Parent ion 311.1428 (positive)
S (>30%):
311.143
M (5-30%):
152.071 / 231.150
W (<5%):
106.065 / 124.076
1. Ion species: [M+H]+
2. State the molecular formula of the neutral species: C15H22N2O3S
3. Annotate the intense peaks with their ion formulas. 231.150 C14H19N2O+
4. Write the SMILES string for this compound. CCc1cccnc1C(=O)N1CCCC(S(C)(=O)=O)CC1
5. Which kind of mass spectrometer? Orbitrap ID-X
6. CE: NCE 20%
